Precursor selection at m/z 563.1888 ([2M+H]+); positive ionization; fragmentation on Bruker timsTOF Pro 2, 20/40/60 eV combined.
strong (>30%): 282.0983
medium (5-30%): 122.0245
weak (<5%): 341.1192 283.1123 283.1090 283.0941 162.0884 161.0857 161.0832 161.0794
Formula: C14H11N5O2
Rdbe: 12
Name: 6-hydroxy-N-[3-(4H-1,2,4-triazol-3-yl)phenyl]pyridine-3-carboxamide
Smiles: O=C(Nc1cccc(-c2nnc[nH]2)c1)c1ccc(O)nc1
